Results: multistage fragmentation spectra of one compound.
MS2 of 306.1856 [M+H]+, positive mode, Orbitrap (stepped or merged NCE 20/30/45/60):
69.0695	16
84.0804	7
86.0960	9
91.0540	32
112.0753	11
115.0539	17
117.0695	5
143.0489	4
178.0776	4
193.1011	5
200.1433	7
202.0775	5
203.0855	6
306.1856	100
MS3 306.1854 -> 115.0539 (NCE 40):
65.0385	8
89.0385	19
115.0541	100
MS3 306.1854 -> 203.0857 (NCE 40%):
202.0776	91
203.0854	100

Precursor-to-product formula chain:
C21H24NO+ -(C12H17NO)-> C9H7+
C21H24NO+ -(C5H13NO)-> C16H11+
{"formula": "C21H23NO", "name": "1-[(2,2-diphenylcyclopropyl)carbonyl]piperidine", "smiles": "O=C(C1CC1(c1ccccc1)c1ccccc1)N1CCCCC1"}
